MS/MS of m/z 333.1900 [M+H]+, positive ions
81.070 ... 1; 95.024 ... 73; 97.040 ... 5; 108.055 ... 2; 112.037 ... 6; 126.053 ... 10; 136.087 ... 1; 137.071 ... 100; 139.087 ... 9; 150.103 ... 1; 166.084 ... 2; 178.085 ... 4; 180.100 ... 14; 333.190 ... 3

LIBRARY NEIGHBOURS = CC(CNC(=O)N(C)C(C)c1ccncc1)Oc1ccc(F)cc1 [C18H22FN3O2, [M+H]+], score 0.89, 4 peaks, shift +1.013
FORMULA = C15H23F3N4O
FRAGMENTS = 180.100 C8H13F3N+; 139.087 C7H11N2O+; 137.071 C7H9N2O+; 126.053 C4H7F3N+; 95.024 C4H3N2O+
SMILES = CC(C)n1ccc(C(=O)NCC2CCCN(CC(F)(F)F)C2)n1
INSTRUMENT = Bruker timsTOF Pro 2
COLLISION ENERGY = 40 eV
CCS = 174.3
